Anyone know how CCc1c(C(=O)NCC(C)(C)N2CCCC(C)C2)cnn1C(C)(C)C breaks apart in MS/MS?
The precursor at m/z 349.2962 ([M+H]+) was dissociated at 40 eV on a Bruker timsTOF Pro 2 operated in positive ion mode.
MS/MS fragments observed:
major, above 30% of base peak: [123.0558 [C6H7N2O+], 194.1293 [C10H16N3O+]]
moderate, 5-30%: [100.1129 [C6H14N+]]
minor, below 5%: [179.1184 [C10H15N2O+], 250.1920 [C14H24N3O+]]
